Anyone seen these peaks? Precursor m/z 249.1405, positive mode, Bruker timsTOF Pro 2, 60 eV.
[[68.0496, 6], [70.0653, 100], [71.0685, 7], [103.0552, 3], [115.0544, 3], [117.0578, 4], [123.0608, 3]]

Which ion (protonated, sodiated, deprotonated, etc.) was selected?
[M+H]+
Which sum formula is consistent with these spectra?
C14H17FN2O
Assign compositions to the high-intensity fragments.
123.0608 C8H8F+; 117.0578 C8H7N+; 70.0653 C4H8N+; 68.0496 C4H6N+
What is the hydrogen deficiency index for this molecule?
7
Structure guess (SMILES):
O=C(C1CCCN1)N1CCc2cc(F)ccc2C1
